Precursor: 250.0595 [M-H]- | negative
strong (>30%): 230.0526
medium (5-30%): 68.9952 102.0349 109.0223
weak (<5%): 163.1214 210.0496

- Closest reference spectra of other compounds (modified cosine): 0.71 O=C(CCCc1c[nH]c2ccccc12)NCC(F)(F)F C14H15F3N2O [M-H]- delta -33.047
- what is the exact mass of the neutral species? 251.0670
- From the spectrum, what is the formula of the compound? C12H8F3N3
- Can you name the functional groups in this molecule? nitrile, benzene ring, pyrazole, trifluoromethyl
- Annotated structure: N#Cc1ccc(Cn2ccc(C(F)(F)F)n2)cc1
- Any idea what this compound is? 4-{[3-(trifluoromethyl)-1H-pyrazol-1-yl]methyl}benzonitrile
- Instrument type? Bruker timsTOF Pro 2
- CE: stepped 20/40/60 eV
- Collision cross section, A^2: 148.5
